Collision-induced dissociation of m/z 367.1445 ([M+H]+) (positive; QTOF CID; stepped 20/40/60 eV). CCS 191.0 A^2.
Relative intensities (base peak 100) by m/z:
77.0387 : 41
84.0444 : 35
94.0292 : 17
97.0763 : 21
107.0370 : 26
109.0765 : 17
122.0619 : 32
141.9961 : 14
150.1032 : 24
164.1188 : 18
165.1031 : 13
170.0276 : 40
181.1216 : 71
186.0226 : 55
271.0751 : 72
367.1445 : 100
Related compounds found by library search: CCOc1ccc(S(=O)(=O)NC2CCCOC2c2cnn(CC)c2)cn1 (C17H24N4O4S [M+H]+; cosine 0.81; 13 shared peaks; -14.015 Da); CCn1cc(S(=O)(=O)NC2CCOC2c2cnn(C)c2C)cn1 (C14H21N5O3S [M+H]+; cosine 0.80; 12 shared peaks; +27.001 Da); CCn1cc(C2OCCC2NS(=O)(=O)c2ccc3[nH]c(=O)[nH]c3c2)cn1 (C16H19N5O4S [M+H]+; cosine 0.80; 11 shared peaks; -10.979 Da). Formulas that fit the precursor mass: C21H22ClF3 (+2.8 ppm), C16H22N4O4S (+2.9 ppm), C14H24F2N4OS2 (+3.5 ppm), C17H15FN8O (+5.3 ppm), C10H25Cl2FN6O3 (+6.3 ppm); 96 CHNOPSFCl formulas within 10 ppm. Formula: C16H22N4O4S. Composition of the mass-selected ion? C16H23N4O4S+. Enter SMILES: CCOc1ccc(S(=O)(=O)NC2CCOC2c2cnn(CC)c2)cn1.
